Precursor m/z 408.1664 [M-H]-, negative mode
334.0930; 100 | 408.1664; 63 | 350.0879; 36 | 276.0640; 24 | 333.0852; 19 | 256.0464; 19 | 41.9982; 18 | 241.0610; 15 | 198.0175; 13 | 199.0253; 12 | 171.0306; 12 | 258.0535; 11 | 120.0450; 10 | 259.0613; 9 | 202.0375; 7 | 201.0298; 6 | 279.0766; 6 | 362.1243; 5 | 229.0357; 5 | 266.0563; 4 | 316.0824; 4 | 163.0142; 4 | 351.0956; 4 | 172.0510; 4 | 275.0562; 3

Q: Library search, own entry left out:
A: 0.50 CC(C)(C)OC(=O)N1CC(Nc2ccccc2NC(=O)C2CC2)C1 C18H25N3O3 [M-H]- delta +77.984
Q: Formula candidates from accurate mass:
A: C23H30Cl2FN (-0.6 ppm), C10H24F4N9O2P (+2.5 ppm), C21H23N5O4 (-3.2 ppm); 55 CHNOPSFCl formulas within 5 ppm
Q: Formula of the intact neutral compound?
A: C21H23N5O4
Q: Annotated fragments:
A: 350.0879 C17H12N5O4-, 334.0930 C17H12N5O3-, 41.9982 CNO-
Q: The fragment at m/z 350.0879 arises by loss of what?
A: C4H10
Q: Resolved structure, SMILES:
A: CCOc1cc(Nc2nc(=O)[nH]nc2C)c(OCC)cc1NC(=O)c1ccccc1
Q: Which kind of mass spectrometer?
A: Orbitrap ID-X, MSn scans merged into one pseudo-MS2
Q: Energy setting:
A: stepped or merged NCE 20/30/40/60
